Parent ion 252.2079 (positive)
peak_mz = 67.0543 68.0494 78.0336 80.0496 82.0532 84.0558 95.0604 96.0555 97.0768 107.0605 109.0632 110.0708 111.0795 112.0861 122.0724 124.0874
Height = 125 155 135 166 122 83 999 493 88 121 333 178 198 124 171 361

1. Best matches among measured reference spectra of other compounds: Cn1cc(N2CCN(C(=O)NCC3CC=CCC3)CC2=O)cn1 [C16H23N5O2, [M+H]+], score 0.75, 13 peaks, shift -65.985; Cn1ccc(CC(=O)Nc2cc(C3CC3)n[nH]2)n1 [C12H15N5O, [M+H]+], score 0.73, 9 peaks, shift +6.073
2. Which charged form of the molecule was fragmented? [M+H]+
3. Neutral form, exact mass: 251.1998
4. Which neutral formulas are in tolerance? C11H26FN3O2 (-1.1 ppm), C14H25N3O (+3.4 ppm), C7H22FN9 (+9.6 ppm)
5. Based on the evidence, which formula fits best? C14H25N3O
6. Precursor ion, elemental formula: C14H26N3O+
7. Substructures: pyrazole
8. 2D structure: CCc1c(NC2CCOCC2)cnn1CC(C)C
9. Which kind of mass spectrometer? Bruker timsTOF Pro 2
10. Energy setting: 60 eV
11. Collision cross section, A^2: 163.1
